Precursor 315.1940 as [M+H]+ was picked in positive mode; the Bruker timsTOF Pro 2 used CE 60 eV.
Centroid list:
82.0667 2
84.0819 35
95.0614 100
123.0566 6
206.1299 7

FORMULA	C16H22N6O
RDBE	9
SMILES	Cn1nccc1CC(=O)N1CCCC1Cn1cc(C2CC2)nn1
